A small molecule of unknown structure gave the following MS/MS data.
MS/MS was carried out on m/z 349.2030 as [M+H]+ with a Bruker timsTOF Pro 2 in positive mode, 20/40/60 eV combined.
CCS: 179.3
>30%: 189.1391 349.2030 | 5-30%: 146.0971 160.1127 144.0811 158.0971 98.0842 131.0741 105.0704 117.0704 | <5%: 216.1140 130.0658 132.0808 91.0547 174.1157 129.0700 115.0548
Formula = C21H24N4O
Smiles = CN1CCN(Cc2nc3ccccc3c(=O)n2C)C(c2ccccc2)C1
